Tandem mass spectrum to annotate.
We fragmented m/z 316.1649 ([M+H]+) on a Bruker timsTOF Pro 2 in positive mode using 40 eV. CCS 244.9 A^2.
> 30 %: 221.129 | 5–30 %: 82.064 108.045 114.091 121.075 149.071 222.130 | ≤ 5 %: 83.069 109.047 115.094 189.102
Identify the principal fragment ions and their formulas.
221.129 C12H17N2O2+, 114.091 C6H12NO+, 108.045 C6H6NO+
To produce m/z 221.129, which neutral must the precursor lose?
C5H5NO
MolecularFormula:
C17H21N3O3
Substructures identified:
amide; methoxy; pyridine; pyrrolidine
Compound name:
3-{[(2S,4R)-4-methoxy-1-(3-methyl-1H-pyrrole-2-carbonyl)pyrrolidin-2-yl]methoxy}pyridine
Identify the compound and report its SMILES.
C1C(OC)CN(C(=O)c2[nH]ccc2C)C1COc1cccnc1
